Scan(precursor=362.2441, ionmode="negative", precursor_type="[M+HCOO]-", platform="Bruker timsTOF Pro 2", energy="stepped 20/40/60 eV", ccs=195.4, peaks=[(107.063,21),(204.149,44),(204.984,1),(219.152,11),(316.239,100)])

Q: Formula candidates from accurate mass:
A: C12H28FN9 (+2.3 ppm), C19H31N3O (-2.6 ppm), C16H32FN3O2 (-6.2 ppm), C17H36NO2P (-7.8 ppm), C18H36ClNO (-8.3 ppm)
Q: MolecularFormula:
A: C19H31N3O
Q: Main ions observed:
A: 316.239 C19H30N3O-; 219.152 C13H19N2O-; 107.063 C6H7N2-
Q: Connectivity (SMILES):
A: CC(C)C(C)CC(=O)Nc1ccccc1NC1CCN(C)CC1
